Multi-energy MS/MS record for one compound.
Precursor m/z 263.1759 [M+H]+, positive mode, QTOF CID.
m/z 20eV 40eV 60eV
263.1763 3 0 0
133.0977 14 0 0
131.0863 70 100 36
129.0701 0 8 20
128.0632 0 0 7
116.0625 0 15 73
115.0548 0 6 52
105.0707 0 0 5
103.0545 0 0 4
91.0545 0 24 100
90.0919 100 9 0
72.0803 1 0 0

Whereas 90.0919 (C4H12NO+) is the most intense fragment under gentle conditions, 91.0545 (C7H7+) prevails under harsh ones.
- Write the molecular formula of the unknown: C15H22N2O2
- Deduced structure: C1Cc2c(C)cccc2C1NC(=O)NC(CC)CO
- Proposed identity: 3-[(2S)-1-hydroxybutan-2-yl]-1-(4-methyl-2,3-dihydro-1H-inden-1-yl)urea
